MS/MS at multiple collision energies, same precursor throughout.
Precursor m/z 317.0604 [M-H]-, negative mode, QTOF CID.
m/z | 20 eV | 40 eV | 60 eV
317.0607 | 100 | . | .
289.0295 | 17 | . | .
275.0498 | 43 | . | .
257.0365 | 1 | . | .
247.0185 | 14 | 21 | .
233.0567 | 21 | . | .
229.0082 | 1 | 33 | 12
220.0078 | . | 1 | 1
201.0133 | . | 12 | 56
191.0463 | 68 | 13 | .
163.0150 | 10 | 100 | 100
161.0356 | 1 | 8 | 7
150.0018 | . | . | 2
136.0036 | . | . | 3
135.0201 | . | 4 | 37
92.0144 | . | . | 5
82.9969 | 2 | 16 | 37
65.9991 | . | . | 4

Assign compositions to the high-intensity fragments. 289.0295 C13H9N2O4S-, 275.0498 C13H11N2O3S-, 247.0185 C11H7N2O3S-, 233.0567 C11H9N2O4-, 229.0082 C11H5N2O2S-, 201.0133 C10H5N2OS-, 191.0463 C9H7N2O3-, 82.9969 C4H3S-. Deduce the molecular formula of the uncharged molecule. C15H14N2O4S. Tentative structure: CC(=O)Nc1cc2c(cc1NC(=O)c1cccs1)OCCO2.
